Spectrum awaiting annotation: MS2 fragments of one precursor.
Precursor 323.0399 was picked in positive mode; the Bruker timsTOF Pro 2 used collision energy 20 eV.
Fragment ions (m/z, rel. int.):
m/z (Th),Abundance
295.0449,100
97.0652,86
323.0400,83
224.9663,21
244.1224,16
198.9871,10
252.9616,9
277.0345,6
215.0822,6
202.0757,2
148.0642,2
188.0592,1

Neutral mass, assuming [M+H]+: 323.0399 - 1.0073 = 322.0326 Da.
Elemental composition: C14H15BrN2O2, +2.9 ppm, RDBE 8.
Fragment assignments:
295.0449 C13H16BrN2O+, loss of carbon monoxide (CO)
277.0345 C13H14BrN2+, loss of CH2O2
252.9616 C9H6BrN2O2+, loss of C5H10
244.1224 C14H16N2O2+, loss of a bromine radical (Br)
224.9663 C8H6BrN2O+, loss of C6H10O
198.9871 C7H8BrN2+, loss of C7H8O2
97.0652 C6H9O+, loss of C8H7BrN2O
Bond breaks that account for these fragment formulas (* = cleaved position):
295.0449 *CN(C(=O)C1CC1CC)c1ccc(Br)cc1N*
252.9616 *C(=O)N1CC(=O)Nc2cc(Br)ccc21
244.1224 *c1ccc2c(c1)NC(=O)CN2C(=O)C1CC1CC
224.9663 *N1CC(=O)Nc2cc(Br)ccc21
Which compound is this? rac-7-bromo-4-[(1R,2R)-2-ethylcyclopropanecarbonyl]-1,2,3,4-tetrahydroquinoxalin-2-one, C14H15BrN2O2, SMILES C1C(CC)C1C(=O)N1CC(=O)Nc2cc(Br)ccc21.
